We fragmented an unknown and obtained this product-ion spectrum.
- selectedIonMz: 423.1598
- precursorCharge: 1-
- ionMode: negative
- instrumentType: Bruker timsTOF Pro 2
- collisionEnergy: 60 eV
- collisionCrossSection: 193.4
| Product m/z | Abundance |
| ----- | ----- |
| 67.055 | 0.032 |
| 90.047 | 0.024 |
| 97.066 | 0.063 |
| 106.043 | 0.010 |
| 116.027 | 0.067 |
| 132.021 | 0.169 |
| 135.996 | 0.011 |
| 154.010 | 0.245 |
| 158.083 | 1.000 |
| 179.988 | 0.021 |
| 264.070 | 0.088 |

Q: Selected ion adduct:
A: [M-H]-
Q: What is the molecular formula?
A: C20H28N2O6S
Q: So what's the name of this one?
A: 2-(4-{2-[4-(piperidine-1-sulfonyl)phenyl]acetamido}oxan-4-yl)acetic acid
Q: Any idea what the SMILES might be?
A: O=C(O)CC1(NC(=O)Cc2ccc(S(=O)(=O)N3CCCCC3)cc2)CCOCC1
